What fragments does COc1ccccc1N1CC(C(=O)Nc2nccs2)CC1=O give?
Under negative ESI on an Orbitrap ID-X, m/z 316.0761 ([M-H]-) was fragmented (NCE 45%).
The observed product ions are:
1) 258.088 20
2) 204.066 23 "C11H10NO3-"
3) 181.007 100 "C7H5N2O2S-"
4) 176.071 8 "C10H10NO2-"
5) 153.012 11 "C6H5N2OS-"
6) 144.045 4
7) 123.019 6 "C5H3N2O2-"
8) 99.002 63 "C3H3N2S-"
9) 83.991 7 "C3H2NS-"
10) 71.991 4
11) 65.014 4
12) 41.998 8 "CNO-"
